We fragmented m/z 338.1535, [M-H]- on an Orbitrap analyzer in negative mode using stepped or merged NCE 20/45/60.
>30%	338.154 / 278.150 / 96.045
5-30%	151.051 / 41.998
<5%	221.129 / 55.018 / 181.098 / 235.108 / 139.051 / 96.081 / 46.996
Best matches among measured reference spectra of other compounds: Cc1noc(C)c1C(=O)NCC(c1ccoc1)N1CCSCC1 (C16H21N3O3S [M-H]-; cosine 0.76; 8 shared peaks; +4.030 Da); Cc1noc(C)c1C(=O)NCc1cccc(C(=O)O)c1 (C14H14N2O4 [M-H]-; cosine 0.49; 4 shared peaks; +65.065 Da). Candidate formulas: C13H23F2N3O5 (+0.6 ppm), C19H21F4N (-0.7 ppm), C16H25N3O3S (-2.6 ppm), C13H27Cl2N5O (+4.5 ppm); 22 CHNOPSFCl formulas within 5 ppm. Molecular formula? C16H25N3O3S. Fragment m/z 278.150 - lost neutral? C2H4S. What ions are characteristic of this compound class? 41.998 = cyanate. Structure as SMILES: C1CC(CNC(=O)c2c(C)noc2C)(N2CCSCC2)CCO1.
